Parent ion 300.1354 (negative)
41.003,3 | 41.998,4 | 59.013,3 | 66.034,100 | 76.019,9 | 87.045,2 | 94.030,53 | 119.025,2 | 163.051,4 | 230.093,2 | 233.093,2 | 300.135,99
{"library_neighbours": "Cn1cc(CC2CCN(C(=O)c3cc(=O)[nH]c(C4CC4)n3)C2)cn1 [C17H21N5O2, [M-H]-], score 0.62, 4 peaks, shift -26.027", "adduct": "[M-H]-", "formula": "C16H19N3O3", "diagnostic_ions": "41.998 = cyanate", "smiles": "O=C(NCCn1cccc1)c1ccc(OC2CCOC2)nc1", "name": "N-(2-(1H-pyrrol-1-yl)ethyl)-6-((tetrahydrofuran-3-yl)oxy)nicotinamide", "instrument": "Orbitrap ID-X, MSn scans merged into one pseudo-MS2", "collision_energy": "stepped or merged NCE 20/30/40/45/60"}
